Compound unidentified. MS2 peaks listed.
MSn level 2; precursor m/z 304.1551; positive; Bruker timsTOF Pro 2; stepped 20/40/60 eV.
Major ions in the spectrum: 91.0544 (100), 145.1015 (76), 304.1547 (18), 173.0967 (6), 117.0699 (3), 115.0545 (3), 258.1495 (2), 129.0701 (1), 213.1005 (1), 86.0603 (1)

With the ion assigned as [M+H]+, the free molecule has mass 304.1551 - 1.0073 = 303.1478.
Elemental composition C17H21NO4 (+2.5 ppm, RDBE 8), picked from 23 formulas within 10 ppm.
Which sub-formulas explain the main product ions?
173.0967 C12H13O+, loss of C5H9NO3
145.1015 C11H13+, loss of C6H9NO4
91.0544 C7H7+, loss of C10H15NO4; benzyl/tropylium
What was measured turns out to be O=C(N1CCOC(C(=O)O)C1)C1(Cc2ccccc2)CCC1, i.e. C17H21NO4.
